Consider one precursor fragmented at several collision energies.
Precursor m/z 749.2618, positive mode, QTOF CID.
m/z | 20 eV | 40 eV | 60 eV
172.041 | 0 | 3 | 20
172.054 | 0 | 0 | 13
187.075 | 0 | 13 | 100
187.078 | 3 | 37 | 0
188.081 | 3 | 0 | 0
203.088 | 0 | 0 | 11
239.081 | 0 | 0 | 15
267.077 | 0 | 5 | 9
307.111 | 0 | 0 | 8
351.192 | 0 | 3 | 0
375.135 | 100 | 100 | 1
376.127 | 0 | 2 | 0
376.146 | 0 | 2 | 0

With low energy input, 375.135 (C22H19N2O4+) is the prominent product ion; with high energy input, 187.075 (C12H11O2+) is.
Question: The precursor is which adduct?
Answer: [2M+H]+
Question: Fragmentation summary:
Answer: 375.135 C22H19N2O4+, 239.081 C14H11N2O2+, 187.075 C12H11O2+, 172.041 C10H6NO2+
Question: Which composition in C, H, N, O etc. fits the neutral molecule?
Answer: C22H18N2O4
Question: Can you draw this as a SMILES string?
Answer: COc1ccc(C(NC(=O)c2cc(O)nc3ccccc23)c2ccco2)cc1
